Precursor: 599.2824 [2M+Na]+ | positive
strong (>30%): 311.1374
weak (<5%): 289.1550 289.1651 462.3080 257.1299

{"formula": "C16H20N2O3", "precursor_ion": "C32H40N4NaO6+", "instrument": "Bruker timsTOF Pro 2", "collision_energy": "20 eV", "ccs": "224.5"}
